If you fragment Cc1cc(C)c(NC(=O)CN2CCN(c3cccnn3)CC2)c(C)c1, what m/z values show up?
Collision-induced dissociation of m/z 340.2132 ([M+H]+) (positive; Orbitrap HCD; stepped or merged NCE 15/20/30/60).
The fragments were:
High, >30%: [122.0710 [C6H8N3+] 148.0866 [C8H10N3+] 177.1136 [C9H13N4+] 340.2133 [C19H26N5O+]]
Mid, 5-30%: [82.0648 [C5H8N+] 96.0552 [C4H6N3+]]
Low, <5%: [56.0492 [C3H6N+] 80.0491 [C5H6N+] 81.0444 [C4H5N2+] 95.0600 [C5H7N2+] 120.0552 [C6H6N3+] 151.0978 [C7H11N4+]]
